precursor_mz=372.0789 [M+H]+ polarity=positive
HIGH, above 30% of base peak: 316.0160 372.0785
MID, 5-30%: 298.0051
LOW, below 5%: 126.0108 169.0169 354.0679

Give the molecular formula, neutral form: C15H18ClN3O4S
Ion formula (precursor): C15H19ClN3O4S+
SMILES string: CC(C)(C)NS(=O)(=O)c1ccc(C(=O)NCc2ncccc2Cl)o1
Instrument: Bruker timsTOF Pro 2
Collision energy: 20 eV
CCS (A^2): 191.7
